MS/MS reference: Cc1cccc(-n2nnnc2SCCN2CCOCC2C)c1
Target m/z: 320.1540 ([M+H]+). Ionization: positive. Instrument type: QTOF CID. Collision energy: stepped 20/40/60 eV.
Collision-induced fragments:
ions = [(114.0917,100),(160.0796,45),(128.1073,13),(100.0760,11),(320.1545,6),(162.0761,2),(163.0329,2)]
CCS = 175.5
